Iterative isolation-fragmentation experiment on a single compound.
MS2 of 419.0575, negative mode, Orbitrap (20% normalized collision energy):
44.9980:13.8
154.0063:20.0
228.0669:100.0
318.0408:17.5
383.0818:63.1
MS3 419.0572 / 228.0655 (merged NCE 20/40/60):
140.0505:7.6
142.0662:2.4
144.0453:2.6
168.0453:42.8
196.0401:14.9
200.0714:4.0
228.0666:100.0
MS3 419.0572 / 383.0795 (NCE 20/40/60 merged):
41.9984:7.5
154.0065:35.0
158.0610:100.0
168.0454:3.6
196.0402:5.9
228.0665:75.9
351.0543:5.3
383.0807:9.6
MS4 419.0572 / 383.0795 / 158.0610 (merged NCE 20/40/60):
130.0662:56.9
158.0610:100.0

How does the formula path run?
C20H17Cl2N2O4-, minus C7H7Cl2NO gives C13H10NO3-
C20H17Cl2N2O4-, minus ClH gives C20H16ClN2O4-, minus C10H8ClNO3 gives C10H8NO-
Adduct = [M+Cl]-
Formula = C20H17ClN2O4
Name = Rebamipide methyl ester
Smiles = COC(=O)C(Cc1cc(=O)[nH]c2ccccc12)NC(=O)c1ccc(Cl)cc1
